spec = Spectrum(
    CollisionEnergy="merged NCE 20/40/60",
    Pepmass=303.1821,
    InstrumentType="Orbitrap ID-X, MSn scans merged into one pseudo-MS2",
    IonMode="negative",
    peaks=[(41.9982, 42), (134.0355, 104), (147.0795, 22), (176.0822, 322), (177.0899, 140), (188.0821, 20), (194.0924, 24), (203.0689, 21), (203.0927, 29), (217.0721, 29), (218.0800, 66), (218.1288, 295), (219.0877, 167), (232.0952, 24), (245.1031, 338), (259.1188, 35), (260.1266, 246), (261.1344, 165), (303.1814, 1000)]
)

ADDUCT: [M-H]-
CANDIDATE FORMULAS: C16H32OS2 (-0.3 ppm), C16H24N4O2 (-1.8 ppm), C11H24F4N4O (+2.5 ppm), C9H21FN10O (+3.3 ppm), C9H24N10S (-4.1 ppm); 7 CHNOPSFCl formulas within 5 ppm
FORMULA: C16H24N4O2
RDBE: 7
GROUPS: imidazole, pyrimidine
SMILES: CCCn1c(=O)n(CCC)c(=O)c2[nH]c(C3CCCC3)nc21
